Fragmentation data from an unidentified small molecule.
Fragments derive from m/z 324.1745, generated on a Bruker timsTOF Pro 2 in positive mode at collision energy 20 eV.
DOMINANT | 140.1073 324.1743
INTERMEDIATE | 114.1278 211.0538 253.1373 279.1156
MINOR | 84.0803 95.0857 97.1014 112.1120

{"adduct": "[M+H]+", "formula": "C16H25N3O2S", "name": "N-[5-(ethylcarbamoyl)-2-methylthiophen-3-yl]azocane-1-carboxamide", "smiles": "C1CCCCN(C(=O)Nc2cc(C(=O)NCC)sc2C)CC1"}
